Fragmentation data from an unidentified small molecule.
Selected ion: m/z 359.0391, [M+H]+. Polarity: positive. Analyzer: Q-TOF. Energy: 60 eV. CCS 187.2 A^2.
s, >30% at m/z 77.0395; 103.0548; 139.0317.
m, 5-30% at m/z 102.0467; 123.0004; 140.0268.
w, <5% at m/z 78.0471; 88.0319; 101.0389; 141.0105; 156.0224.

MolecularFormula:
C15H16Cl2N2O2S
Suggested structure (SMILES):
CC(NCc1ccc(S(N)(=O)=O)c(Cl)c1)c1cccc(Cl)c1
